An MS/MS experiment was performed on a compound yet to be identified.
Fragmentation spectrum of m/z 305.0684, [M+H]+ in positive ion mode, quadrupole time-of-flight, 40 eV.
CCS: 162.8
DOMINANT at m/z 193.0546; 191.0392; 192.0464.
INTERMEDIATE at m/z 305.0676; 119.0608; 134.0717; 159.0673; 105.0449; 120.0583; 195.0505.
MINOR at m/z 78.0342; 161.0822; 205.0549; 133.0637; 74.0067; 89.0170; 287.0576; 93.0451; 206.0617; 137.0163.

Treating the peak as [M+H]+ leaves a neutral of 305.0684 - 1.0073 = 304.0611 Da.
Neutral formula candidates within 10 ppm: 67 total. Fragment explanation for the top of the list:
C11H11F3N4OS +1.8 ppm, 100%
C9H8N10OS +2.6 ppm, 100%
C8H13ClN8OS -3.4 ppm, 100%
C11H11F3N4OS or C9H8N10OS? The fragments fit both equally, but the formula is C11H11F3N4OS (+1.8 ppm, RDBE 7).
Formulas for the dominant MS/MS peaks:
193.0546 C8H9N4S+, loss of C3H3F3O
161.0822 C8H9N4+, loss of C3H3F3OS
78.0342 C5H4N+, loss of C6H8F3N3OS
Candidate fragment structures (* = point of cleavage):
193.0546 *Sc1nnc(-c2cccnc2)n1C
161.0822 *c1nnc(-c2cccnc2)n1C
78.0342 *c1cccnc1
Thus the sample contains 1,1,1-trifluoro-3-{[4-methyl-5-(pyridin-3-yl)-4H-1,2,4-triazol-3-yl]sulfanyl}propan-2-ol (C11H11F3N4OS), drawn as Cn1c(SCC(O)C(F)(F)F)nnc1-c1cccnc1.
